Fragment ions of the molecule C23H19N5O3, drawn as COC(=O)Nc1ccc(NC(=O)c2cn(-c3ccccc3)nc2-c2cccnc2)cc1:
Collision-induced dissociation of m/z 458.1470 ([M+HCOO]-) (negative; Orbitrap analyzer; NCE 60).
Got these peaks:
Ion m/z|int
41.998|8
44.998|5
103.030|3
116.050|57
143.061|10
159.019|100
191.046|5
220.087|43
